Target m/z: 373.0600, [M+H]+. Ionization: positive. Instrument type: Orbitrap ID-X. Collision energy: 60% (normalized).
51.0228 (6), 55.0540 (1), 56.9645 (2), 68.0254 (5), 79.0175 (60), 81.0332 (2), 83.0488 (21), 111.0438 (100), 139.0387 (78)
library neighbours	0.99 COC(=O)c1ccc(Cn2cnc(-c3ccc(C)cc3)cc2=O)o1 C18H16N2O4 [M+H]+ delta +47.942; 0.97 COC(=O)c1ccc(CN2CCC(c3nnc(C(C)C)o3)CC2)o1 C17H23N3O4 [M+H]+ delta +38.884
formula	C16H12N4O5S
fragments	139.0387 C7H7O3+; 111.0438 C6H7O2+; 79.0175 C5H3O+
name	METHYL 5-({[2-(FURAN-2-YL)-4-OXO-4H,5H-PYRAZOLO[1,5-D][1,2,4]TRIAZIN-7-YL]SULFANYL}METHYL)FURAN-2-CARBOXYLATE
smiles	O=C(OC)c1ccc(CSc2n[nH]c(=O)c3cc(-c4ccco4)nn23)o1
